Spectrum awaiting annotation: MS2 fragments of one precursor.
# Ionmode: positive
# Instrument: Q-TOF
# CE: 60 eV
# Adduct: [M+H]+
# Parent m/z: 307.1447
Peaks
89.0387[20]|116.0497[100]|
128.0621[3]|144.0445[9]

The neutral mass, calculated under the [M+H]+ assumption, is 307.1447 - 1.0073 = 306.1374 Da.
How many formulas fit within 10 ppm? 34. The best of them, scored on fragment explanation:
C12H18N8S -0.3 ppm, 100%
C19H18N2O2 +1.9 ppm, 100%
C14H19ClN6 +4.7 ppm, 100%
C14H16F2N6 -9.9 ppm, 100%
The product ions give C19H18N2O2 and C12H18N8S the same support; formula: C19H18N2O2 (+1.9 ppm, RDBE 12).
Interpretation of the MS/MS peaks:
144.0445 C9H6NO+, loss of C10H13NO
116.0497 C8H6N+, loss of C11H13NO2
89.0387 C7H5+, loss of C12H14N2O2
Bond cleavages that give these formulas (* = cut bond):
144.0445 *C(=O)c1cccc2cc[nH]c12
116.0497 *c1cccc2cc[nH]c12
89.0387 *Cc1ccccc1*
Verdict: O=C(c1cccc2cc[nH]c12)N1CCc2ccccc2C1CO (formula C19H18N2O2).
